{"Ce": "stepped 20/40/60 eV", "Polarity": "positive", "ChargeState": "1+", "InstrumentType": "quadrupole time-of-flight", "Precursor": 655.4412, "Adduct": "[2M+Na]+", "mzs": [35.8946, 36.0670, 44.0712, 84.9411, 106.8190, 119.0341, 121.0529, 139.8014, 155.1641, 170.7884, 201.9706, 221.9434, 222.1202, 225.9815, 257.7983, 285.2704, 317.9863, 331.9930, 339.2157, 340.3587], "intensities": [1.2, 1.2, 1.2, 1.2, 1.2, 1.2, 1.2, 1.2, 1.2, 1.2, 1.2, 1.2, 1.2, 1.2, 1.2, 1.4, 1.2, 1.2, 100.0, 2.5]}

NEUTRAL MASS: 316.2263
FORMULA: C18H28N4O
PRECURSOR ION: C36H56N8NaO2+
FRAGMENTS: 339.2157 C18H28N4NaO+
GROUPS: lactam; secondary amine; pyrazole
NAME: (5R,6R)-1-methyl-6-(1-methyl-1H-pyrazol-5-yl)-5-({spiro[2.5]octan-6-yl}amino)piperidin-2-one
SMILES: CN1C(=O)CCC(NC2CCC3(CC2)CC3)C1c1ccnn1C
